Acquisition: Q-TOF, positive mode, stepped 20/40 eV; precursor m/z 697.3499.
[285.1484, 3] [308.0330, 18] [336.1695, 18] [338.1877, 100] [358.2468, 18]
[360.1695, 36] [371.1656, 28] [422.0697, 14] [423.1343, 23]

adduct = [2M+Na]+
formula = C20H23N3O2
fragments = 336.1695 C20H22N3O2+
